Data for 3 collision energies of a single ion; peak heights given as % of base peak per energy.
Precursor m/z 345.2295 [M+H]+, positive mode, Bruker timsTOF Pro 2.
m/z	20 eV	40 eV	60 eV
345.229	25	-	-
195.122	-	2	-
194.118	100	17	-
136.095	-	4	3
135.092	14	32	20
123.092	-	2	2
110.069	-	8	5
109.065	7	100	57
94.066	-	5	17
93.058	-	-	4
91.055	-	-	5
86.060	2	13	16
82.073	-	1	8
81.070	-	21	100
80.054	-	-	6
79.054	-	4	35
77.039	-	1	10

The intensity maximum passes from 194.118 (C11H16NO2+) at low energy to 81.070 (C6H9+) at high energy.
Q: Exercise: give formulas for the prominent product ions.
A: 194.118 C11H16NO2+; 135.092 C8H11N2+; 109.065 C7H9O+; 94.066 C6H8N+; 86.060 C4H8NO+; 81.070 C6H9+; 79.054 C6H7+; 77.039 C6H5+
Q: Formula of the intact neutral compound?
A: C19H28N4O2
Q: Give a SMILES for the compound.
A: Cn1nc(C2CC2)cc1CNC(=O)C1CCCCC1N1CCCC1=O
